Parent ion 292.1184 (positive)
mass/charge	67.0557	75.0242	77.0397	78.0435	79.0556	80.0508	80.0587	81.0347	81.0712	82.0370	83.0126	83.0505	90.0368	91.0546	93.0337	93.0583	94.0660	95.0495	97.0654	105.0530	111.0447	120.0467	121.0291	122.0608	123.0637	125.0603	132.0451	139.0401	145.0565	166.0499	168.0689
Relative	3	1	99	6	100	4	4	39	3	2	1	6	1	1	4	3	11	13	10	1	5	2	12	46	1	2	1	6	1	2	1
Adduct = [M+H]+
Formula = C15H17NO5
Rdbe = 8
Smiles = O=C(O)C1c2ccoc2CCN1C(=O)C1CC2CCC1O2
Instrument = Bruker timsTOF Pro 2
Collision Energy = 60 eV
Ccs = 162.4
